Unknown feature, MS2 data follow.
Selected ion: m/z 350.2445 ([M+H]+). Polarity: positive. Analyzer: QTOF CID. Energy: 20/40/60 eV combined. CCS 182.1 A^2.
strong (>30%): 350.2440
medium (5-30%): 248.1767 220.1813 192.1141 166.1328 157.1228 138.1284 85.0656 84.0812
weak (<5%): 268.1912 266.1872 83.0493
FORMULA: C19H31N3O3
GROUPS: amide, piperidine, pyrazole
NAME: 3-methyl-1-[3-(4-methyl-1H-pyrazol-1-yl)piperidin-1-yl]-2-[(oxolan-2-yl)methoxy]butan-1-one
SMILES: C1CCN(C(=O)C(OCC2CCCO2)C(C)C)CC1n1cc(C)cn1
